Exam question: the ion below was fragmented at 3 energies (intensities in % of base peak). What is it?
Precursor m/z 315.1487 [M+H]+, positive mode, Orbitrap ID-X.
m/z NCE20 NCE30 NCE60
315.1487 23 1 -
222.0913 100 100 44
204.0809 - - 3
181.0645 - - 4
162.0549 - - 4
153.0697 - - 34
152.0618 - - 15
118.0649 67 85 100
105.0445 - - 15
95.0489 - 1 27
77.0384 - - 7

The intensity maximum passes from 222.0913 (C15H12NO+) at low energy to 118.0649 (C8H8N+) at high energy.
1. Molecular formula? C21H18N2O
2. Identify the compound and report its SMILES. CC1=Nc2ccccc2C(O)(c2ccccc2)N1c1ccccc1
